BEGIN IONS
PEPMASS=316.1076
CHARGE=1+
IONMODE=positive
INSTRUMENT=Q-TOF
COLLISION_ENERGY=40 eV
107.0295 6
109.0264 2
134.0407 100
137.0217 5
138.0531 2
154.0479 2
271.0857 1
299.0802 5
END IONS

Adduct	[M+H]+
Neutral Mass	315.0995
Precursor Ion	C14H14F4N3O+
Fragments	299.0802 C14H11F4N2O+, 137.0217 C5H4F3O+, 134.0407 C5H6F2NO+, 107.0295 C7H4F+
Neutral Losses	H3N (ammonia) to 299.0802
Formula	C14H13F4N3O
Rdbe	8
Groups	amide, tertiary amine, nitrile, benzene ring, pyrrolidine, trifluoromethyl, aryl fluoride
Smiles	N#Cc1ccc(F)c(CN2CC(C(N)=O)C(C(F)(F)F)C2)c1
